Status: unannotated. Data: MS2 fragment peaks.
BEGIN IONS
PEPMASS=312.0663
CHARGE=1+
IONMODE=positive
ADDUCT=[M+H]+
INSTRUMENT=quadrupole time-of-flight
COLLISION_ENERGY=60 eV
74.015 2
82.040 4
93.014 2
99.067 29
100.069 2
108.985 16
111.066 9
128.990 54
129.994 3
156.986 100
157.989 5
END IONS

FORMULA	C12H11ClFN5O2
SMILES	Cc1nc(NC(=O)CNC(=O)c2c(F)cccc2Cl)n[nH]1
